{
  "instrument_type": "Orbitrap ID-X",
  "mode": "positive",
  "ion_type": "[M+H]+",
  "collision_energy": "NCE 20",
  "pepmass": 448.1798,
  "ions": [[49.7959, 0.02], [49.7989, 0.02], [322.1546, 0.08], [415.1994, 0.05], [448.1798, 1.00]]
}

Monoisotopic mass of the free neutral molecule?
447.1729
Top-ranked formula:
C24H25N5O2S
Fragment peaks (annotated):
322.1546 C19H20N3O2+
Name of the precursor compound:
N-(1-ethyl-2-{[(4-methyl-2-pyrimidinyl)sulfanyl]methyl}-1H-benzimidazol-5-yl)-2-(3-methylphenoxy)acetamide
Structure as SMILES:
CCn1c(CSc2nccc(C)n2)nc2cc(NC(=O)COc3cccc(C)c3)ccc21
